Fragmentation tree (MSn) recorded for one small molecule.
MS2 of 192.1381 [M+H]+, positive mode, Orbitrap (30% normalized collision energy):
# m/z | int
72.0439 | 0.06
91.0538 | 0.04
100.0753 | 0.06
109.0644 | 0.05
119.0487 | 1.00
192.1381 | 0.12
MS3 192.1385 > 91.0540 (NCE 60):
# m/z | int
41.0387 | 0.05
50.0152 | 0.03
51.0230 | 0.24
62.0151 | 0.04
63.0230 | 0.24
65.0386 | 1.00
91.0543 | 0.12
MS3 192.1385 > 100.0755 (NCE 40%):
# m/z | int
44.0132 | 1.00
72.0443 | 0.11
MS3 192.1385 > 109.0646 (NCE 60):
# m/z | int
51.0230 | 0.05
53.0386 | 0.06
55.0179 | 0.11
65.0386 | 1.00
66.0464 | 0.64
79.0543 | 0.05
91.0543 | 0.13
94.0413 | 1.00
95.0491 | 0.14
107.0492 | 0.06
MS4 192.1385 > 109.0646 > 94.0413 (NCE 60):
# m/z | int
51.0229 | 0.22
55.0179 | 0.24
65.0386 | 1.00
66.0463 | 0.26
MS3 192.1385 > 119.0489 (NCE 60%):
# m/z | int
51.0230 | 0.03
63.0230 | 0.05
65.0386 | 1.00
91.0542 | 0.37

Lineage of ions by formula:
C12H18NO+ -(C5H11NO)-> C7H7+
C12H18NO+ -(C7H8)-> C5H10NO+
C12H18NO+ -(C4H11N)-> C8H7O+
Q: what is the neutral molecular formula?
C12H17NO
Which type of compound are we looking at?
Benzene and substituted derivatives / Toluenes
Best-matching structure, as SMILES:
CCN(CC)C(=O)c1cccc(C)c1
Putative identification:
Diethyltoluamide
